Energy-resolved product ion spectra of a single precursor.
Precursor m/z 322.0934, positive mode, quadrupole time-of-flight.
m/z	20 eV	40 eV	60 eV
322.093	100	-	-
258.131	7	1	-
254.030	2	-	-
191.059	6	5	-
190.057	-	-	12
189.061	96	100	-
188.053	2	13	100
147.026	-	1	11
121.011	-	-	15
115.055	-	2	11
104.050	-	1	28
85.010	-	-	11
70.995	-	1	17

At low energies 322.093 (C16H20NO2S2+) dominates the spectrum; 188.053 (C11H10NS+) does so at high energies.
ADDUCT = [M+H]+
FORMULA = C16H19NO2S2
SMILES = C1CCCC1S(=O)(=O)Cc1sc(-c2ccccc2)nc1C
NAME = 5-[(cyclopentanesulfonyl)methyl]-4-methyl-2-phenyl-1,3-thiazole
